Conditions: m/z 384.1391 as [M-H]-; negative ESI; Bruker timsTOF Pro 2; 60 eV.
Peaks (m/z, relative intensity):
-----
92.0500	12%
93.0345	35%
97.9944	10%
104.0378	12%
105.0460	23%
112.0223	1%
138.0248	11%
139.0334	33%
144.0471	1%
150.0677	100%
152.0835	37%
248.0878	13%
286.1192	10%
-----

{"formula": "C20H23N3O3S", "smiles": "O=C(Nc1nc(C2CC2)cs1)C1CCN(C(=O)COc2ccccc2)CC1", "name": "N-(4-cyclopropyl-1,3-thiazol-2-yl)-1-(2-phenoxyacetyl)piperidine-4-carboxamide"}
